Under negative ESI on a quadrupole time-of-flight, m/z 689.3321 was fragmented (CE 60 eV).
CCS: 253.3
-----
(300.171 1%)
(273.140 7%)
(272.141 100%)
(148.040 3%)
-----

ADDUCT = [2M-H]-
NEUTRAL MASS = 345.1689
FORMULA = C18H23N3O4
FRAGMENTS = 272.141 C15H18N3O2-, 148.040 C8H6NO2-
SMILES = Cc1ccc(NC(=O)c2cc(C(C)C)nn2C)cc1OC(C)C(=O)O
